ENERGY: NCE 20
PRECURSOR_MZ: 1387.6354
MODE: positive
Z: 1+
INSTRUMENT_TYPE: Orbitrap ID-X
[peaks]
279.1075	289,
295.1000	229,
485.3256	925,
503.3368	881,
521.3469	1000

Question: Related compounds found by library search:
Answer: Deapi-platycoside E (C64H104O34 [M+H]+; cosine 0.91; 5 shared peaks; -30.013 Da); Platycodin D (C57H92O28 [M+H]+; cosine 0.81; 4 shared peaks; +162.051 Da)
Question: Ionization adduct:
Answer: [M+H]+
Question: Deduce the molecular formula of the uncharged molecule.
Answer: C63H102O33
Question: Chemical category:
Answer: Lipids and lipid-like molecules / Prenol lipids
Question: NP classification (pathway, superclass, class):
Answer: Terpenoids > Triterpenoids
Question: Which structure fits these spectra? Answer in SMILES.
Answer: CC1OC(OC2C(OC(=O)C34CCC(C)(C)CC3C3=CCC5C6(C)CC(O)C(OC7OC(COC8OC(CO)C(O)C(O)C8O)C(O)C(O)C7O)C(CO)(CO)C6CCC5(C)C3(C)CC4O)OCC(O)C2O)C(O)C(O)C1OC1OCC(O)C(OC2OCC(O)(CO)C2O)C1O
Question: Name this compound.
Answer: platycodin D3
Question: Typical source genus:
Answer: Platycodon
